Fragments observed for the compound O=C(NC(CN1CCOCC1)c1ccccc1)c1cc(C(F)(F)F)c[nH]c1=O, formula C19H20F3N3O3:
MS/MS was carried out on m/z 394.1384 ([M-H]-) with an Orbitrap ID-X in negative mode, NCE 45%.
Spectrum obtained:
m/z	intensidade	atribuição
133.014	0.08	C5H2F3N-
136.001	0.07
149.009	0.24
161.009	0.50	C6H2F3NO-
162.017	0.05	C6H3F3NO-
177.004	0.02
189.004	0.32
251.056	0.06
294.062	1.00	C14H9F3N2O2-
307.070	0.08	C15H10F3N2O2-
394.139	0.06	C19H19F3N3O3-
